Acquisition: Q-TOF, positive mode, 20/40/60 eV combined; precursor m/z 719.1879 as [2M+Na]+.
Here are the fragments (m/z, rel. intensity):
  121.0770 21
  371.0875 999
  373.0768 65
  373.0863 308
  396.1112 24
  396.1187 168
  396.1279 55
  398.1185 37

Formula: C16H17ClN4O3
Precursor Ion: C32H34Cl2N8NaO6+
Smiles: Cn1nc(C(=O)NCCCC(=O)Nc2ccc(Cl)cc2)ccc1=O
